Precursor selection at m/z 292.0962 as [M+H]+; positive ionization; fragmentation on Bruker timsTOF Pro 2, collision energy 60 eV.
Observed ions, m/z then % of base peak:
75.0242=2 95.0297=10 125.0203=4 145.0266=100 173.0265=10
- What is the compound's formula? C13H13F4NO2
- Connectivity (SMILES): O=C(c1cccc(C(F)(F)F)c1)N1CC(F)CC1CO
